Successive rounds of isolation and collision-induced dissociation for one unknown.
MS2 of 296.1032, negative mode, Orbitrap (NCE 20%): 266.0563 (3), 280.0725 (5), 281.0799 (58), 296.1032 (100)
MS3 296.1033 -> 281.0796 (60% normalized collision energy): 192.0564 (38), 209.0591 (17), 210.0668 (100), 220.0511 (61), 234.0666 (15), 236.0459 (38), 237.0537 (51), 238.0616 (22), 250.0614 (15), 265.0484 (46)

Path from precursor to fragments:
C16H14N3O3- -(CH3)-> C15H11N3O3-
Q: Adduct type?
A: [M-H]-
Q: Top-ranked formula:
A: C16H15N3O3
Q: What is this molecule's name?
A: whi-p180
Q: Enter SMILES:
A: COc1cc2ncnc(Nc3cccc(O)c3)c2cc1OC
